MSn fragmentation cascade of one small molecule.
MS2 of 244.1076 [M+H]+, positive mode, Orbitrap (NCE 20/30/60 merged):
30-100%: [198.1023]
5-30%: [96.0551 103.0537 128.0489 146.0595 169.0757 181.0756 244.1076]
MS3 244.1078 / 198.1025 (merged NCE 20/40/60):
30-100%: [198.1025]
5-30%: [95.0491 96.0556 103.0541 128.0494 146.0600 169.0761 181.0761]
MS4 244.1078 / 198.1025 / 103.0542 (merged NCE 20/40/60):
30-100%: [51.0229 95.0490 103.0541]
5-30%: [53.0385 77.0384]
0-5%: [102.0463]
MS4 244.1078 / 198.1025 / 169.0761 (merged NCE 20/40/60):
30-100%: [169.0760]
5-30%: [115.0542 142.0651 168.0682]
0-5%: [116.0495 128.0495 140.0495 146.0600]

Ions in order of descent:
C13H14N3O2+, minus CH2O2 gives C12H12N3+, minus C4H5N3 gives C8H7+
C13H14N3O2+, minus CH2O2 gives C12H12N3+, minus CH3N gives C11H9N2+
- MolecularFormula: C13H13N3O2
- Best-matching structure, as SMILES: O=C(O)C(Cc1ccccc1)Nc1ncccn1
- Compound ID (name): (2S)-3-phenyl-2-[(pyrimidin-2-yl)amino]propanoic acid
